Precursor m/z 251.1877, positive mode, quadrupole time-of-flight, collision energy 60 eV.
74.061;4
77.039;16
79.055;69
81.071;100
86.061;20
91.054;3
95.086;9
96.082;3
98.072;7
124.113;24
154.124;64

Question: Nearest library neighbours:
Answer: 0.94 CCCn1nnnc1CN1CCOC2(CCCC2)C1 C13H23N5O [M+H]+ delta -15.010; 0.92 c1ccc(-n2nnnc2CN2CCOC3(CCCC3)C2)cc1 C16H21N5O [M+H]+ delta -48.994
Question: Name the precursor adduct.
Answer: [M+H]+
Question: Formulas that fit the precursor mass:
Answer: C10H23FN4O2 (-0.3 ppm), C11H27N2O2P (-2.4 ppm), C12H27ClN2O (-3.1 ppm), C13H22N4O (+4.2 ppm), C12H26O5 (+9.6 ppm); 6 CHNOPSFCl formulas within 10 ppm
Question: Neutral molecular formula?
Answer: C13H22N4O
Question: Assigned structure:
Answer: C(c1nnc(C)n1C)N1CCOC2(CCCC2)C1
